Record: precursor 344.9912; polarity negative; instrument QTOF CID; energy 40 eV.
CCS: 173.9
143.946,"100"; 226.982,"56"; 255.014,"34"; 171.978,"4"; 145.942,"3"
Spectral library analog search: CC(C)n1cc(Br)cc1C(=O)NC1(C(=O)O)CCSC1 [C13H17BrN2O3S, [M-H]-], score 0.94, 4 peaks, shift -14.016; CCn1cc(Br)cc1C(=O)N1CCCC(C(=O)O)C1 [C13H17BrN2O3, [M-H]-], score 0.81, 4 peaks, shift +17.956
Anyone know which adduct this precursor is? [M-H]-
Neutral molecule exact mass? 345.9987
Which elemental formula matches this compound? C12H15BrN2O3S
Product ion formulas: 255.014 C10H12BrN2O-; 226.982 C8H8BrN2O-; 143.946 C4H3BrN-
Q: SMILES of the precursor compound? CCn1cc(Br)cc1C(=O)NC1(C(=O)O)CCSC1
